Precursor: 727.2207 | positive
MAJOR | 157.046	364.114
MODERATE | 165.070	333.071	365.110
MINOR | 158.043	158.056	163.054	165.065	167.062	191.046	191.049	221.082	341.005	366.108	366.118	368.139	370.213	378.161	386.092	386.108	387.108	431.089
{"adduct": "[2M+H]+", "formula": "C14H19F2N3O4S", "smiles": "C1C(S(=O)(=O)NC)CCN1C(=O)NCc1ccc(OC(F)F)cc1", "instrument": "Bruker timsTOF Pro 2", "collision_energy": "40 eV", "ccs": "247.5"}
